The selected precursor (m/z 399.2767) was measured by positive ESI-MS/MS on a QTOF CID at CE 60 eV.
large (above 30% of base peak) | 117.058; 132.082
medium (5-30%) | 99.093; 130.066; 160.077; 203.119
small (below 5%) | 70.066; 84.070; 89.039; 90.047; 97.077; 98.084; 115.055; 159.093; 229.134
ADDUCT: [M+H]+
PRECURSOR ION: C23H35N4O2+
FORMULA: C23H34N4O2
GROUPS: amide; tertiary amine; pyridine; piperazine
SMILES: C1(NC(=O)CN2CCN(C(=O)C3CCCc4cccnc43)CC2)CCC(C)CC1
